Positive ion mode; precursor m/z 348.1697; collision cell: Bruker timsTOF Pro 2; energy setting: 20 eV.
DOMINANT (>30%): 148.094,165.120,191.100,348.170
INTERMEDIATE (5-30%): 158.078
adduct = [M+H]+
formula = C16H21F4N3O
smiles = O=C(NCCc1c(F)cccc1F)NC1CCN(CC(F)F)CC1
